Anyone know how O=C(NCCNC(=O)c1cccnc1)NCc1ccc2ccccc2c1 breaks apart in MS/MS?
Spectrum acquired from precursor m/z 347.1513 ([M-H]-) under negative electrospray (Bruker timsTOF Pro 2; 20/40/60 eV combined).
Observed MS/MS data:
dominant [>30%]: 164.083
intermediate [5-30%]: 78.035 85.040
Collision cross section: 187.3
